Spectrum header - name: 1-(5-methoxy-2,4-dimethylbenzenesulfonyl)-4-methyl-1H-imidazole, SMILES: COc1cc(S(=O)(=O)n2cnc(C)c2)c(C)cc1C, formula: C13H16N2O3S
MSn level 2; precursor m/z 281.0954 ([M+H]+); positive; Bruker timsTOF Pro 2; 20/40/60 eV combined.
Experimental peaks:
peak(135.081, 100) C9H11O+
peak(91.055, 32) C7H7+
peak(77.040, 14) C6H5+
peak(105.071, 12) C8H9+
peak(103.055, 11) C8H7+
peak(79.055, 9)
peak(199.043, 8) C9H11O3S+
peak(281.096, 8) C13H17N2O3S+
peak(120.058, 7) C8H8O+
peak(163.087, 3)
Ion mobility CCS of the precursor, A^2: 163.5
